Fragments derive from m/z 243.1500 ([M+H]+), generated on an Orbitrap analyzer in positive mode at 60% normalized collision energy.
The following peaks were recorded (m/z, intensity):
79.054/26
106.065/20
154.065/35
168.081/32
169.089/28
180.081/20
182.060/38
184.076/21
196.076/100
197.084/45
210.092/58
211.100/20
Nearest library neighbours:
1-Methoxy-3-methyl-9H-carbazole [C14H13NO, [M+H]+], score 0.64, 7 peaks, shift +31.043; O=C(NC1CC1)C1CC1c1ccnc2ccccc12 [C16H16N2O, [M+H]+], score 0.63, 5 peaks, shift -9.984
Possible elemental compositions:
C7H20ClFN6 (+2.2 ppm), C15H18N2O (+3.3 ppm), C14H23ClO (-4.2 ppm); 5 CHNOPSFCl formulas within 5 ppm
Molecular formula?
C15H18N2O
Anyone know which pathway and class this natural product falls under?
Alkaloids > Pseudoalkaloids > Terpenoid alkaloids
Propose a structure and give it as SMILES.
CC=C1C2C=C(C)CC1(N)c1ccc(=O)[nH]c1C2
Identity:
Huperzine A
Most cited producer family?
Lycopodiaceae
